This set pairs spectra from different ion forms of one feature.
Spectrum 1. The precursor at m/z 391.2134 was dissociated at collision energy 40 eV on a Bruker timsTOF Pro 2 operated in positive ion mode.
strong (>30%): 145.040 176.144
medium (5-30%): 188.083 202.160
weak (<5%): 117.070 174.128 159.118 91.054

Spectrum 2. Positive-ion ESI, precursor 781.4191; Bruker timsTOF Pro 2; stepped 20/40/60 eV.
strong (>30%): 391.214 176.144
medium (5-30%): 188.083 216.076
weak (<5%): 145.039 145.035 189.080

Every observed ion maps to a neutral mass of 390.2061 from 391.2134 as [M+H]+; 390.2059 from 781.4191 as [2M+H]+.
Formula	C23H26N4O2
Fragments	from the [M+H]+ precursor, 202.160 C14H20N+; 188.083 C10H10N3O+; 176.144 C12H18N+; 145.040 C8H5N2O+
Smiles	c1(C2CN(C(=O)C(C)NC(=O)c3[nH]nc4ccccc34)CC2(C)C)ccccc1
